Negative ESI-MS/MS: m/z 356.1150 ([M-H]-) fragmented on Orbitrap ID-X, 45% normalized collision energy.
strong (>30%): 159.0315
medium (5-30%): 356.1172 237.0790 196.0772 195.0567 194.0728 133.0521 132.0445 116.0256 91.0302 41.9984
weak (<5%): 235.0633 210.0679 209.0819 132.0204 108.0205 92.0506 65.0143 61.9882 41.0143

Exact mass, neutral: 357.1226
Formula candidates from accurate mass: C12H25ClN3O5P (+0.7 ppm), C20H15N5O2 (-0.8 ppm), C12H19N7O4S (+1.0 ppm), C14H20ClF4N3O (-2.3 ppm), C17H16FN5O3 (-4.0 ppm); 36 CHNOPSFCl formulas within 5 ppm
What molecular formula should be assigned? C20H15N5O2
Which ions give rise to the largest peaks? 237.0790 C13H9N4O-; 196.0772 C13H10NO-; 159.0315 C7H3N4O-; 133.0521 C6H5N4-; 41.9984 CNO-
Which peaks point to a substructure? 41.9984 = cyanate
What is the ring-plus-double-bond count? 16
Give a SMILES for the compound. O=C(Nc1ccccc1)c1cccc(C(=O)Nc2ccc3nncn3c2)c1
